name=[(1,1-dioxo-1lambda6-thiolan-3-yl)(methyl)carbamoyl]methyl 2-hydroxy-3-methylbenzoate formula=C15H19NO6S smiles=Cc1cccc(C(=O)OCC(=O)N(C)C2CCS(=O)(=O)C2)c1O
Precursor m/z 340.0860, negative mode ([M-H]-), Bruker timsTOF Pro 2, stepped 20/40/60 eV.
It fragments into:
222.0771:100[C11H12NO4-] 107.0499:81[C7H7O-] 151.0398:68[C8H7O3-] 164.0714:42[C9H10NO2-] 340.0854:35[C15H18NO6S-] 135.0448:34[C8H7O2-] 163.0398:22[C9H7O3-] 147.0448:19[C9H7O2-] 165.0553:9[C9H9O3-] 191.0347:7[C10H7O4-] 75.0083:6 88.0400:6[C3H6NO2-]
CCS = 172.8
